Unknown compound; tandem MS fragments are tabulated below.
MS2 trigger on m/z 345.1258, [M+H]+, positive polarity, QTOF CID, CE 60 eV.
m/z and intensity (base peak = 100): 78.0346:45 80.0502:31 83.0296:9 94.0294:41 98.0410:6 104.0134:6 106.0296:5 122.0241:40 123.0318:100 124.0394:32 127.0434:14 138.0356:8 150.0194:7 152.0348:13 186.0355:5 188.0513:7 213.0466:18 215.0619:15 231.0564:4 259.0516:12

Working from [M+H]+: M = 345.1258 - 1.0073 = 344.1185 Da.
Accurate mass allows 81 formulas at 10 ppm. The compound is C18H17FN2O4 (+3.7 ppm, 11 rings plus double bonds).
Fragment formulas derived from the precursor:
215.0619 C12H8FN2O+, loss of C6H10O3
213.0466 C12H6FN2O+, loss of C6H12O3
124.0394 C6H6NO2+, loss of C12H12FNO2
123.0318 C6H5NO2+, loss of C12H13FNO2
122.0241 C6H4NO2+, loss of C12H14FNO2
Suggested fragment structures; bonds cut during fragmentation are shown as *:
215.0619 *c1cncc(C(=O)Nc2ccc(F)cc2*)c1
213.0466 *c1cncc(C(=O)Nc2ccc(F)cc2*)c1
124.0394 *c1cncc(C(=O)O)c1
123.0318 *c1cncc(C(=O)O)c1
Best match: O=C(O)c1cncc(C(=O)Nc2ccc(F)cc2OC2CCCC2)c1 [C18H17FN2O4]
